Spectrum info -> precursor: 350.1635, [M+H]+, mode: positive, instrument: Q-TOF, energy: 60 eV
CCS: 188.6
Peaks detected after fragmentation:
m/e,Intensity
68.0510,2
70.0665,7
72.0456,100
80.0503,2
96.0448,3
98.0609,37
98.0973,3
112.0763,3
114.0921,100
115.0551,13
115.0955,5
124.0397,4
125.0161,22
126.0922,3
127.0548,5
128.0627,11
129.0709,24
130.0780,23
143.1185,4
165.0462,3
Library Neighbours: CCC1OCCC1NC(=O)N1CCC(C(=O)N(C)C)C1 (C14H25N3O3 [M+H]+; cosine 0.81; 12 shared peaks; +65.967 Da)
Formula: C18H24ClN3O2
Fragments: 114.0921 C6H12NO+, 98.0609 C5H8NO+, 72.0456 C3H6NO+
Smiles: CN(C)C(=O)C1CCN(C(=O)NC2CC(c3ccccc3Cl)C2)C1
